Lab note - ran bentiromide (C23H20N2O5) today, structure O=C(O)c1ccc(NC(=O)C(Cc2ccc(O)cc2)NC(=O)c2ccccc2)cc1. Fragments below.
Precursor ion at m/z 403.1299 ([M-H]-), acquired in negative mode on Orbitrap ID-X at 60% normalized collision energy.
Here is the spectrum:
160.0405	9	C9H6NO2-
145.0295	5	C9H5O2-
136.0404	20	C7H6NO2-
116.0505	8	C8H6N-
92.0503	100	C6H6N-
